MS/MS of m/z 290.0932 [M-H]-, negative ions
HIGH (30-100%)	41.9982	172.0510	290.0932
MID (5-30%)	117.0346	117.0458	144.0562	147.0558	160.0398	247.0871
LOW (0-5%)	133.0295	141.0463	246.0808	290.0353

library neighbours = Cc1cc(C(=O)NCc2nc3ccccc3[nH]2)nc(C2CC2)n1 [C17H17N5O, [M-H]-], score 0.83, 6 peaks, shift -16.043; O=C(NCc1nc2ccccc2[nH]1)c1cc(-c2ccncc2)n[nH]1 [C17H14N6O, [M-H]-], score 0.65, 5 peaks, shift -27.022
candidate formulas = C17H13N3O2 (-1.0 ppm), C8H19ClFN3O5 (+2.6 ppm), C14H14FN3O3 (-5.0 ppm); 18 CHNOPSFCl formulas within 5 ppm
formula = C17H13N3O2
fragments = 172.0510 C9H6N3O-, 160.0398 C9H6NO2-, 144.0562 C8H6N3-, 117.0458 C7H5N2-, 117.0346 C8H5O-, 41.9982 CNO-
smiles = O=C(NCc1nc2ccccc2[nH]1)c1coc2ccccc12
instrument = Orbitrap ID-X
collision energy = stepped or merged NCE 20/30/60
